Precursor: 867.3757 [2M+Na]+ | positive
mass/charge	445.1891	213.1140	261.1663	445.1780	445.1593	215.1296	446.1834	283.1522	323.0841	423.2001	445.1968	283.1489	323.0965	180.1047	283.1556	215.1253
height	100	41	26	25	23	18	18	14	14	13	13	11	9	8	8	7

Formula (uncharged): C21H25F3N4O2. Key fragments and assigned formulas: 283.1556 C16H19N4O+, 215.1296 C12H15N4+, 213.1140 C12H13N4+. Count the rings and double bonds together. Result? 10. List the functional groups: amide, benzene ring, piperidine, trifluoromethyl. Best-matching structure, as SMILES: CC(C)(Oc1ccc(C(F)(F)F)cc1)C(=O)N1CCCC(c2n[nH]c(C3CC3)n2)C1. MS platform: Bruker timsTOF Pro 2. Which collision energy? 60 eV. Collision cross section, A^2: 274.3.
